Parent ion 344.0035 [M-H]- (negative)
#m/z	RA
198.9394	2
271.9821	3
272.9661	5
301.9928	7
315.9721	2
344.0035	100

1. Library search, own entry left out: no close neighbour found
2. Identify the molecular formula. C15H12BrN3O2
3. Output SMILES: O=C1CCN(C(=O)c2ccc(Br)cc2)c2cnccc2N1
4. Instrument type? Orbitrap ID-X
5. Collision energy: 20% (normalized)
